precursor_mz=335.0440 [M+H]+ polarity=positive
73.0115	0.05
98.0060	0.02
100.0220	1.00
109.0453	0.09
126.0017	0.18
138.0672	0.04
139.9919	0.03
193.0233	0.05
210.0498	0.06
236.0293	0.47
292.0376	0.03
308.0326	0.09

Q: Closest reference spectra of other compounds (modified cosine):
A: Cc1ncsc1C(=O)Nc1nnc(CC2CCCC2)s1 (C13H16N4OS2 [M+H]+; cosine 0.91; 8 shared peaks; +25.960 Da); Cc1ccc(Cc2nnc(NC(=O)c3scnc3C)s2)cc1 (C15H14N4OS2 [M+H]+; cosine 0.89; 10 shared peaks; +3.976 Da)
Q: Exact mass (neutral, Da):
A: 334.0358
Q: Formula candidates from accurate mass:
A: C13H10N4O5S (-1.4 ppm), C14H11FN4OS2 (+2.7 ppm), C8H13F2N2O8P (-3.1 ppm), C9H9F2N6O4P (-7.1 ppm), C10H13F3O7S (+9.9 ppm); 109 CHNOPSFCl formulas within 10 ppm
Q: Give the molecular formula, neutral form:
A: C14H11FN4OS2
Q: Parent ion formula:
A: C14H12FN4OS2+
Q: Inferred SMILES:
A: Cc1ncsc1C(=O)Nc1nnc(Cc2cccc(F)c2)s1
Q: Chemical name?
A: N-{5-[(3-fluorophenyl)methyl]-1,3,4-thiadiazol-2-yl}-4-methyl-1,3-thiazole-5-carboxamide
Q: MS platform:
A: Bruker timsTOF Pro 2
Q: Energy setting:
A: 40 eV
Q: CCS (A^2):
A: 180.3
